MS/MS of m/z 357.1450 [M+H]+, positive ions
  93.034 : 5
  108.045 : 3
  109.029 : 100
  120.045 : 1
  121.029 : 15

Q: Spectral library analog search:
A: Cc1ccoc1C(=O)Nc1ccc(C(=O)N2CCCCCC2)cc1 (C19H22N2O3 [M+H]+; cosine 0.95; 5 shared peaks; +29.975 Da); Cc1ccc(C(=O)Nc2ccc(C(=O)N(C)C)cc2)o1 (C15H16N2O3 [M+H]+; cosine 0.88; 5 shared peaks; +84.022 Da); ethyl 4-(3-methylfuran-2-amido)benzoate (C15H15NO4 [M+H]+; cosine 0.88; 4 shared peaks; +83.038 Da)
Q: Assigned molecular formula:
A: C19H20N2O5
Q: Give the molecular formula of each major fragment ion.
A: 121.029 C7H5O2+; 109.029 C6H5O2+; 93.034 C6H5O+
Q: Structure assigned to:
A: 1-[4-(5-methylfuran-2-amido)benzoyl]piperidine-4-carboxylic acid
Q: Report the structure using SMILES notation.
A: Cc1ccc(C(=O)Nc2ccc(C(=O)N3CCC(C(=O)O)CC3)cc2)o1
Q: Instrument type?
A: Bruker timsTOF Pro 2
Q: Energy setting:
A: 60 eV
Q: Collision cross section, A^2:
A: 194.1
